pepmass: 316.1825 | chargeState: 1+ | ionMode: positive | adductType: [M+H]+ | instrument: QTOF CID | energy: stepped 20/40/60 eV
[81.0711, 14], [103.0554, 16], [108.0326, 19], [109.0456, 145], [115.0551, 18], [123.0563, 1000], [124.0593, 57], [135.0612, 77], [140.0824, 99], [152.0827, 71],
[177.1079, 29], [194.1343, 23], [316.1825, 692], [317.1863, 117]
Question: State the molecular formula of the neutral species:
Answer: C18H22FN3O
Question: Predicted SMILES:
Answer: CCc1cc(C(=O)N2CCCC2(C)Cc2cccc(F)c2)[nH]n1
